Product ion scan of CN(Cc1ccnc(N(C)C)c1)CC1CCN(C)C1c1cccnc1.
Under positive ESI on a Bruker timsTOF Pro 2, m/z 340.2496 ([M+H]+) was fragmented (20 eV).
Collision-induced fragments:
strong (>30%): 178.1348 [C10H16N3+] 340.2503 [C20H30N5+]
medium (5-30%): 165.1265 [C9H15N3+] 175.1238 [C11H15N2+]
weak (<5%): 149.1080 [C9H13N2+] 180.1466
Collision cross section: 179.6
